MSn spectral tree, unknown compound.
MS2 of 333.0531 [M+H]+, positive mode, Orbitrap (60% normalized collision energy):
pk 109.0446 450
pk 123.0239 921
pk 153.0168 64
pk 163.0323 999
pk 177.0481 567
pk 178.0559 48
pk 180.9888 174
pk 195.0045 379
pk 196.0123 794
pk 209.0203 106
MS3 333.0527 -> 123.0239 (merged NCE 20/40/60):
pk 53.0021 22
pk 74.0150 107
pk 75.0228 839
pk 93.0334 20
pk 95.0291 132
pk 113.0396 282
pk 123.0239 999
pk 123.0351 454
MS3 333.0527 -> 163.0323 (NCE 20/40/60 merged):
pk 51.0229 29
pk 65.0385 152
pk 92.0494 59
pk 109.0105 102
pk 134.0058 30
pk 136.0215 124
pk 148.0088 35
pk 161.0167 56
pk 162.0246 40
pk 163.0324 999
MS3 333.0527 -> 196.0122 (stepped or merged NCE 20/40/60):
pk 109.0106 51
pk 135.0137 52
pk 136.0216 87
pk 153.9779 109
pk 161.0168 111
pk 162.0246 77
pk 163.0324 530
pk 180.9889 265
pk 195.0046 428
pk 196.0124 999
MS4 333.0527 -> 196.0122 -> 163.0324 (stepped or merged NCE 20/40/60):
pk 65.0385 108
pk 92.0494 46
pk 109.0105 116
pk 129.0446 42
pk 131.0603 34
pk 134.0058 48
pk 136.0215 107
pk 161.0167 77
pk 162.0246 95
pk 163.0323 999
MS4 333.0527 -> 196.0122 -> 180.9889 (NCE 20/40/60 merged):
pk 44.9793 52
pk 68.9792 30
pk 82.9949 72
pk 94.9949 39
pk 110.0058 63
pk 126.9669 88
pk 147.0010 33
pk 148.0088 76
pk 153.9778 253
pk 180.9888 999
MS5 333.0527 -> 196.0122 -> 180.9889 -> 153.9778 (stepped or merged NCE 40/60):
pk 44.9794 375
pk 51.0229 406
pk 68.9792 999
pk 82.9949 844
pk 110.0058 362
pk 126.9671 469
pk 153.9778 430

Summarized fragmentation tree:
C16H14FN2OS2+ -(C9H10N2S2)-> C7H4FO+
C16H14FN2OS2+ -(C8H7FOS)-> C8H7N2S+
C16H14FN2OS2+ -(C8H6FO)-> C8H8N2S2+ -(HS)-> C8H7N2S+
C16H14FN2OS2+ -(C8H6FO)-> C8H8N2S2+ -(CH3)-> C7H5N2S2+ -(CHN)-> C6H4NS2+
Question: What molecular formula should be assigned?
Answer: C16H13FN2OS2
Question: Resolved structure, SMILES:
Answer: Cc1sc2ncnc(SCC(=O)c3ccccc3F)c2c1C
Question: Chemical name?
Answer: 2-[(5,6-dimethylthieno[2,3-d]pyrimidin-4-yl)sulfanyl]-1-(2-fluorophenyl)ethanone
